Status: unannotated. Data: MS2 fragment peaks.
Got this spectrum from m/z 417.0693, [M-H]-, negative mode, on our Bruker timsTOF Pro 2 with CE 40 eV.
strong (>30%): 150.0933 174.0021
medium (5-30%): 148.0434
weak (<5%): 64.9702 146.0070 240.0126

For [M-H]- the neutral molecule weighs 417.0693 + 1.0073 = 418.0766.
Even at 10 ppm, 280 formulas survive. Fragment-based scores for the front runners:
C10H19F5N4O4S2 -0.5 ppm, 100%
C18H18N4O4S2 -0.9 ppm, 100%
C12H17F3N4O7S -1.0 ppm, 100%
C16H12F2N8O2S -1.5 ppm, 100%
Rather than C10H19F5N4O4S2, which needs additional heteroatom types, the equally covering C18H18N4O4S2 is selected (-0.9 ppm, RDBE 12).
Top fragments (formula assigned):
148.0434 C5H10NO2S-, loss of C13H7N3O2S
146.0070 C8H4NS-, loss of C10H13N3O4S
Interpreted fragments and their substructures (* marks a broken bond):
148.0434 *S(=O)(=O)N1CCCCC1
Compound: c1(-c2csnn2)ccc(NC(=O)c2ccc(S(=O)(=O)N3CCCCC3)o2)cc1; Formula: C18H18N4O4S2
